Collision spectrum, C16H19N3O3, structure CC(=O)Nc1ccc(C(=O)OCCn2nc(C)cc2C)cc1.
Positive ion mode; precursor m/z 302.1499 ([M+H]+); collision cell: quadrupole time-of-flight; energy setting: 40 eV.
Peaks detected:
Medium: 92.0502,121.0276,162.0556,164.0715 | Tall: 120.0450
Ion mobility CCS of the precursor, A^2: 175.3
